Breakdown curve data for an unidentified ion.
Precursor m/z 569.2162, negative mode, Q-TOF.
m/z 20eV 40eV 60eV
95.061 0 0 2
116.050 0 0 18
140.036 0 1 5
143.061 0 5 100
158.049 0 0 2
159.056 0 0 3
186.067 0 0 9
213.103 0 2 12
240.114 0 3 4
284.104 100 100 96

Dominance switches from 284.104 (C15H14N3O3-) to 143.061 (C9H7N2-) across the collision energy range.
Adduct	[2M-H]-
Fragments	284.104 C15H14N3O3-; 213.103 C13H13N2O-; 143.061 C9H7N2-
Formula	C15H15N3O3
Smiles	O=C(NC1CC(C(=O)O)C1)c1cnn(-c2ccccc2)c1
